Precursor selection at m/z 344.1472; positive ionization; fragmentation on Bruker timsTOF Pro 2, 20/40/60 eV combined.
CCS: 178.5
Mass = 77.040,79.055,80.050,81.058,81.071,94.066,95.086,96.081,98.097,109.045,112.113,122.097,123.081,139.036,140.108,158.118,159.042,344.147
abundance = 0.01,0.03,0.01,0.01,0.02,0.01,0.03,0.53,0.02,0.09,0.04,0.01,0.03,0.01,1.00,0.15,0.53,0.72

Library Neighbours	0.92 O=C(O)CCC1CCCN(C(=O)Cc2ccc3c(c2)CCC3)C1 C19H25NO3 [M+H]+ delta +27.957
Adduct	[M+H]+
Candidate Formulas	C17H20F3NO3 (+1.2 ppm), C14H21N3O7 (+5.8 ppm), C12H27ClN3O4P (-8.3 ppm), C16H22FNO6 (-9.3 ppm); 55 CHNOPSFCl formulas within 10 ppm
Formula	C17H20F3NO3
Rdbe	7
Smiles	C1CC(CC(=O)O)CCN(C(=O)Cc2ccc(C(F)(F)F)cc2)C1
Name	2-(1-{2-[4-(trifluoromethyl)phenyl]acetyl}azepan-4-yl)acetic acid
